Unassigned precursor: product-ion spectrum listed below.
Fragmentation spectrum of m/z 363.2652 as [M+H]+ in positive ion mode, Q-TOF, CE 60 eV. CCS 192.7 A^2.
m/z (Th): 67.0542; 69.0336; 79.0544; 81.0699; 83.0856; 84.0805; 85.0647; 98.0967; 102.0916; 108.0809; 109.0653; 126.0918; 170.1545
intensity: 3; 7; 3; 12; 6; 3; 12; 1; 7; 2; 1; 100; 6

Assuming [M+H]+, subtracting the adduct gives 363.2652 - 1.0073 = 362.2579 Da for the neutral.
Accurate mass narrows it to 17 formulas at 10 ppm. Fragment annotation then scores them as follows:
C14H34N8OS +0.8 ppm, 98%
C21H34N2O3 +2.7 ppm, 98%
C15H35N6O2P +5.6 ppm, 98%
C14H31FN8O2 +7.0 ppm, 98%
Coverage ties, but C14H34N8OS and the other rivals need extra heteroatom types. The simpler C21H34N2O3 is right (+2.7 ppm; RDBE 6).
Candidate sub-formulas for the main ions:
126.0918 C7H12NO+, loss of C14H23NO2
102.0916 C5H12NO+, loss of C16H23NO2
85.0647 C5H9O+, loss of C16H26N2O2
81.0699 C6H9+, loss of C15H26N2O3
69.0336 C4H5O+, loss of C17H30N2O2
Fragmentation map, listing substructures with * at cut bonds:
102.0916 *N(*)CC1CCCO1
85.0647 *CC1CCCO1
81.0699 *C1CCC(*)CC1
69.0336 *C(=O)C1CC1
These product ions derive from O=C(NC1CCC(C(=O)N(CC2CCCO2)C2CCCC2)CC1)C1CC1, molecular formula C21H34N2O3.
